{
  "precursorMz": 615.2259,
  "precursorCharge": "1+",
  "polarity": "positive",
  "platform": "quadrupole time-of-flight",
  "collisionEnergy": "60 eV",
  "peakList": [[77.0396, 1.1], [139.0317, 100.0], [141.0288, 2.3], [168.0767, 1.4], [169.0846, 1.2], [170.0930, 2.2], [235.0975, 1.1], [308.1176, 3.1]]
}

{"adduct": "[2M+H]+", "neutral_mass": "307.1088", "formula": "C15H18ClN3O2", "fragments": "139.0317 C8H8Cl+", "smiles": "c1cc(Cl)cc(C)c1CN1CCN2C(=O)C(=O)NCC2C1"}
